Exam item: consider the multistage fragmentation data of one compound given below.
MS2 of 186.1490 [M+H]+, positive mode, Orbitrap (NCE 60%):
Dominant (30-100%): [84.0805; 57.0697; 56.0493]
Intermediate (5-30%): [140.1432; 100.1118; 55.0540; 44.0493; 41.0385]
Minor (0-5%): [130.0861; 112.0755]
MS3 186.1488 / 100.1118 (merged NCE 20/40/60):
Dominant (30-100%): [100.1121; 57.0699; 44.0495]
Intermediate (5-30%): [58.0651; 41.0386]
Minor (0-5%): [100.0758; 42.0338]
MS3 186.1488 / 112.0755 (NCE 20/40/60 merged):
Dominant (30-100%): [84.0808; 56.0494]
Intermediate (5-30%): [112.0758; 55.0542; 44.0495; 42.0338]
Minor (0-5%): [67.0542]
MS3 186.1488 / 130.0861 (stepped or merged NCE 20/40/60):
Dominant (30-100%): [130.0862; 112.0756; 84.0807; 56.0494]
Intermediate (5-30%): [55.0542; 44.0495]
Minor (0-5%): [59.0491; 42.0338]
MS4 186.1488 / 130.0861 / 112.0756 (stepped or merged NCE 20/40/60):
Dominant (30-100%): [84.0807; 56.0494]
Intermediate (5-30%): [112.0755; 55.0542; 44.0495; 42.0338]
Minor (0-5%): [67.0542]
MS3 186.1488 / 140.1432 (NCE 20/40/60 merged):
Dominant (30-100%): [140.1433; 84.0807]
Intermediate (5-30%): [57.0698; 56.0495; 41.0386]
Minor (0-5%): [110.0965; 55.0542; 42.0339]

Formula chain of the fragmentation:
C10H20NO2+, minus C4H6O2 gives C6H14N+
C10H20NO2+, minus C4H10O gives C6H10NO+
C10H20NO2+, minus C4H8 gives C6H12NO2+, minus H2O gives C6H10NO+
C10H20NO2+, minus CH2O2 gives C9H18N+
formula	C10H19NO2
smiles	C1CC(C(=O)O)CN(CC(C)C)C1
